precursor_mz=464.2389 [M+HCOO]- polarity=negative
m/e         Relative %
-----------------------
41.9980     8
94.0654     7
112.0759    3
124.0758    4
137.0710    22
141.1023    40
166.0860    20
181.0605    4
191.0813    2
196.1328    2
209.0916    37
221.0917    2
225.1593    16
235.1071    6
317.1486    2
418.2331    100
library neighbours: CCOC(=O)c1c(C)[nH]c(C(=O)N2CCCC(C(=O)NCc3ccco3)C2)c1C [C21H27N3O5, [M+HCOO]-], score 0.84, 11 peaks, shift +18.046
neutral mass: 419.2420
candidate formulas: C17H33F4N3O4 (-0.1 ppm), C20H35F2N3O2S (-2.6 ppm), C22H33N3O5 (-3.2 ppm), C18H29N9O3 (+3.2 ppm); 34 CHNOPSFCl formulas within 5 ppm
formula: C22H33N3O5
smiles: CCOC(=O)c1c(C)[nH]c(C(=O)N2CCC(CC(=O)NCC3CCCO3)CC2)c1C
instrument: Orbitrap ID-X
collision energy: stepped or merged NCE 15/20/60
